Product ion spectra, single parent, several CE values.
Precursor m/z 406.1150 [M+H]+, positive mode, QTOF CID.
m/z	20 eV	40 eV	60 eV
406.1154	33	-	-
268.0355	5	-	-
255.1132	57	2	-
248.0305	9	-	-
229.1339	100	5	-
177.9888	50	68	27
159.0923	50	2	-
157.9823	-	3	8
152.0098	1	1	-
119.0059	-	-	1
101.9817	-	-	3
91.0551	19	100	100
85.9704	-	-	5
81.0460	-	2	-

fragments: 255.1132 C15H15N2O2+, 229.1339 C14H17N2O+, 177.9888 C4H2F2N3OS+
formula: C18H17F2N5O2S
smiles: O=C(Nc1nnc(C(F)F)s1)C1CCOC1c1cnn(Cc2ccccc2)c1
